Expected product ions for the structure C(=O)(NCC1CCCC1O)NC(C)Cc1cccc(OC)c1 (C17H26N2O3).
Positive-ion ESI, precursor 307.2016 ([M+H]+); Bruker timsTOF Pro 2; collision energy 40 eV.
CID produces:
79.0546/0.14
81.0702/0.69
91.0549/0.06
98.0968/0.71
116.1075/0.30
121.0652/1.00
149.0968/0.25
